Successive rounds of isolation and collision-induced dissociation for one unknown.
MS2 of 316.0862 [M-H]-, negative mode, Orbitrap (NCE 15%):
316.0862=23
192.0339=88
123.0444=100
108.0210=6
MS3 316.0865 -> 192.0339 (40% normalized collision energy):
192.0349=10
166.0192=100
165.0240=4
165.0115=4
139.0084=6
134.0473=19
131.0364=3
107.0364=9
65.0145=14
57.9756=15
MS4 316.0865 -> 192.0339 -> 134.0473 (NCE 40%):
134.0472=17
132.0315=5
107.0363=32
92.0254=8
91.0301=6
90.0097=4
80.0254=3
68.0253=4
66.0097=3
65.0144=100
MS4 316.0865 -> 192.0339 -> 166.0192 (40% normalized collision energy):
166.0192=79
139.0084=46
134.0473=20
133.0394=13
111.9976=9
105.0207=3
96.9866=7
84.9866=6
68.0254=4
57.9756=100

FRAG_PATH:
C14H14N5O2S- -(C7H8O2)-> C7H6N5S- -(C2H2S)-> C5H4N5-
C14H14N5O2S- -(C7H8O2)-> C7H6N5S- -(C2H2)-> C5H4N5S-
Formula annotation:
C14H15N5O2S
Class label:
Organoheterocyclic compounds / Imidazopyrimidines
Q: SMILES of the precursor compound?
COc1ccccc1OCCSc1nc2ncnc(N)c2[nH]1
Compound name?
8-{[2-(2-methoxyphenoxy)ethyl]thio}-9H-purin-6-amine
